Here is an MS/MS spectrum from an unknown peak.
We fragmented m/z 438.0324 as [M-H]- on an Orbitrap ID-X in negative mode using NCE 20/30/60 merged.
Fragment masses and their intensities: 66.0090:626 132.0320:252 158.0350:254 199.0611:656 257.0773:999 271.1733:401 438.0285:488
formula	C18H14BrN7O2
smiles	COc1ccccc1Nc1nc2nonc2nc1NN=Cc1ccc(Br)cc1
